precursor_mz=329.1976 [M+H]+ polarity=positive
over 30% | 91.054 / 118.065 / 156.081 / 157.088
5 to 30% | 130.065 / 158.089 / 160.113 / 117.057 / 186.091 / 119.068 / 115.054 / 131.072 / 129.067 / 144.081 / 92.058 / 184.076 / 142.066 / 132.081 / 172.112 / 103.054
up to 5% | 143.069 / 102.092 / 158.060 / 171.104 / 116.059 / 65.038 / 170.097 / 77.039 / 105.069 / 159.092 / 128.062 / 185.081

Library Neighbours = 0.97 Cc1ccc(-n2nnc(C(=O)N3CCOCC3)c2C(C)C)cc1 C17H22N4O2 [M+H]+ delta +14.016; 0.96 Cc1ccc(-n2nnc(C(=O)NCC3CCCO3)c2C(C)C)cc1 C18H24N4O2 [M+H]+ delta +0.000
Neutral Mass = 328.1899
Formula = C18H24N4O2
Fragments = 102.092 C5H12NO+; 91.054 C7H7+; 77.039 C6H5+; 65.038 C5H5+
Diagnostic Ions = 77.039 = phenyl
Groups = amide, benzene ring, morpholine
Smiles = Cc1ccc(-n2nnc(C(=O)N3CCOC(C)C3)c2C(C)C)cc1
Instrument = Bruker timsTOF Pro 2
Collision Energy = 60 eV
Ccs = 181.8
